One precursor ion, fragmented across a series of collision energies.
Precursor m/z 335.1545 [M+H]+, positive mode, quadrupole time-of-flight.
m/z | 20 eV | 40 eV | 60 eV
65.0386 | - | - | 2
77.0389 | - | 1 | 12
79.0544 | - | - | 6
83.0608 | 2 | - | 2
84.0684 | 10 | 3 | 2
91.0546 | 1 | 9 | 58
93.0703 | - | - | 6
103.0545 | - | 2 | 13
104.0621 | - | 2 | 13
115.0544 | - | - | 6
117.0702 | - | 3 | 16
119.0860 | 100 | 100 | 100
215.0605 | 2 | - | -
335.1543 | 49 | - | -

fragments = 119.0860 C9H11+; 117.0702 C9H9+; 104.0621 C8H8+; 103.0545 C8H7+; 91.0546 C7H7+; 77.0389 C6H5+
formula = C16H22N4O2S
smiles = N1(Cc2cccc(C)c2C)CCN(S(=O)(=O)c2cc[nH]n2)CC1
